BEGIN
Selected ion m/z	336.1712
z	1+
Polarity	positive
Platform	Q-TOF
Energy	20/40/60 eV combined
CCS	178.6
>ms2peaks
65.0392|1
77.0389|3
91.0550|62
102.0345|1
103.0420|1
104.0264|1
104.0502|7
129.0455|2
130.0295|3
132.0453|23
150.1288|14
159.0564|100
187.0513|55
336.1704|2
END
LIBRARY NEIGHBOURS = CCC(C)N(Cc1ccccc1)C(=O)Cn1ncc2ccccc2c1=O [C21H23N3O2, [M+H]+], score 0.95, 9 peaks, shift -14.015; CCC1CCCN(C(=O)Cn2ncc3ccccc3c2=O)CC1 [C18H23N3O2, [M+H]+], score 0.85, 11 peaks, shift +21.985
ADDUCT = [M+H]+
NEUTRAL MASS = 335.1634
CANDIDATE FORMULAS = C20H21N3O2 (+1.6 ppm), C9H24ClF2N7O2 (-2.6 ppm), C9H23F2N5O6 (+6.8 ppm); 36 CHNOPSFCl formulas within 10 ppm
FORMULA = C20H21N3O2
FRAGMENTS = 187.0513 C10H7N2O2+, 159.0564 C9H7N2O+, 150.1288 C10H16N+, 132.0453 C8H6NO+, 104.0502 C7H6N+, 91.0550 C7H7+, 77.0389 C6H5+
DIAGNOSTIC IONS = 91.0550 = benzyl/tropylium, 77.0389 = phenyl
SMILES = CC(C)N(Cc1ccccc1)C(=O)Cn1ncc2ccccc2c1=O
